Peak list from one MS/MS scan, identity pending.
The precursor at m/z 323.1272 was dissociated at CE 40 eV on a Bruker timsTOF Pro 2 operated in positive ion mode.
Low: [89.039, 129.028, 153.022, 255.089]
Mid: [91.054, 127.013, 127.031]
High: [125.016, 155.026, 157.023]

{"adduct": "[M+H]+", "formula": "C15H19ClN4O2", "smiles": "COc1ccc(Cl)cc1CNC(=O)NC(C)Cn1ccnc1"}
